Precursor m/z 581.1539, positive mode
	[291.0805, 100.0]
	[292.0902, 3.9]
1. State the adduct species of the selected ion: [2M+H]+
2. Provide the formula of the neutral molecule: C14H14N2O3S
3. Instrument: Bruker timsTOF Pro 2
4. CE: 20 eV
5. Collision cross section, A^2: 224.6
